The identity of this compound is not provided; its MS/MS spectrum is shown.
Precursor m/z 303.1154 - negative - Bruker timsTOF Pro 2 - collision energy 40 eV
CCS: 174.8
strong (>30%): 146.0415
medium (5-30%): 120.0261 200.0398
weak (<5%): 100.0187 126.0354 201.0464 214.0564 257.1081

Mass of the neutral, [M-H]- basis: 303.1154 + 1.0073 = 304.1227 Da
Formula: C16H17FN2O3, +1.2 ppm, RDBE 9 (one of 45 candidates at 10 ppm).
Which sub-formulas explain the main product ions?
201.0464 C11H6FN2O-, loss of C5H10O2
200.0398 C11H5FN2O-, loss of C5H11O2
146.0415 C9H5FN-, loss of C7H11NO3
Structural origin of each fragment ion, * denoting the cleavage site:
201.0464 *C(*)NC(=O)c1ccc(F)c2ccncc12
200.0398 *C(*)NC(=O)c1ccc(F)c2ccncc12
146.0415 *c1ccc(F)c2ccncc12
Compound: 2-[(5-fluoroisoquinolin-8-yl)formamido]-4-methylpentanoic acid. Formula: C16H17FN2O3. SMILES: CC(C)CC(NC(=O)c1ccc(F)c2ccncc12)C(=O)O.
Isomeric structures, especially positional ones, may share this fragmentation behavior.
